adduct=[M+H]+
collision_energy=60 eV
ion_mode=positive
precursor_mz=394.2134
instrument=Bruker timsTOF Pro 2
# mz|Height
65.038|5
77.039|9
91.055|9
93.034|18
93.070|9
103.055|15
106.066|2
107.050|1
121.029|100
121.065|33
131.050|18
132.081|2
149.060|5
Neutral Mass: 393.2052
Precursor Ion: C23H28N3O3+
Fragments: 131.050 C9H7O+, 121.065 C8H9O+, 121.029 C7H5O2+, 103.055 C8H7+, 93.034 C6H5O+
Diagnostic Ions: 91.055 = benzyl/tropylium, 77.039 = phenyl
Formula: C23H27N3O3
Rdbe: 12
Groups: amide, lactam, tertiary amine, benzene ring, piperazine
Smiles: CCOc1ccccc1C(=O)N1CCN(C2CCc3ccccc3NC2=O)CC1
